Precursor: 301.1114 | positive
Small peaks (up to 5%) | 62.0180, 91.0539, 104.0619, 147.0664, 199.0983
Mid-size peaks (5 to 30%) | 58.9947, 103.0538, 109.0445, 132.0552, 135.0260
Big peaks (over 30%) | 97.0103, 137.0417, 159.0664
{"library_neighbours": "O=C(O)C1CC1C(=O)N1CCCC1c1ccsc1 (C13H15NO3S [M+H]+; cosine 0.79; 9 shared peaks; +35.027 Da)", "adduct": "[M+H]+", "formula": "C15H16N4OS", "smiles": "CC(O)(CNc1ncnc2cnccc12)Cc1ccsc1", "instrument": "Orbitrap ID-X", "collision_energy": "60% (normalized)"}
